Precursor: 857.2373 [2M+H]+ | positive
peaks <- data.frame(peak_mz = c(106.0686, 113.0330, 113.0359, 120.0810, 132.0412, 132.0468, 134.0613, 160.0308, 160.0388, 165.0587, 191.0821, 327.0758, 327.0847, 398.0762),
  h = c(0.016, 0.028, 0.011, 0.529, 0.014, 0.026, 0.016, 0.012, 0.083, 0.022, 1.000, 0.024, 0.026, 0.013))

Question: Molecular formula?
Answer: C20H20N4O5S
Question: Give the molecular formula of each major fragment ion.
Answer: 120.0810 C8H10N+
Question: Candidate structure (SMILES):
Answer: CNC(=O)NC(=O)C(Sc1nnc(-c2cc(OC)cc(OC)c2)o1)c1ccccc1
Question: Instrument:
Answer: Bruker timsTOF Pro 2
Question: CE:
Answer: 60 eV
Question: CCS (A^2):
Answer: 285.7
